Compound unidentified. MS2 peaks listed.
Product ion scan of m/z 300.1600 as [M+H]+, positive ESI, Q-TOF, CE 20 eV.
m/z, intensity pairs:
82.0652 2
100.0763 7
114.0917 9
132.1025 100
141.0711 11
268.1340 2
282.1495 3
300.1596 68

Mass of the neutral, [M+H]+ basis: 300.1600 - 1.0073 = 299.1527 Da
25 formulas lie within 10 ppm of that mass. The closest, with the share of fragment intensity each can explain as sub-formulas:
C15H22FNO4 -1.9 ppm, 100%
C18H21NO3 +1.9 ppm, 100%
C11H18FN7O2 +7.1 ppm, 100%
Tied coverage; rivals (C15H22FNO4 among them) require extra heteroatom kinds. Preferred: C18H21NO3, +1.9 ppm, RDBE 9.
The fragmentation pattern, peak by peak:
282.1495 C18H20NO2+, loss of water (H2O)
141.0711 C11H9+, loss of C7H13NO3
132.1025 C6H14NO2+, loss of C12H8O
114.0917 C6H12NO+, loss of C12H10O2
100.0763 C5H10NO+, loss of C13H12O2
Solution: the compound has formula C18H21NO3 and SMILES COC1CC(CO)N(C(=O)Cc2ccc3ccccc3c2)C1.
Any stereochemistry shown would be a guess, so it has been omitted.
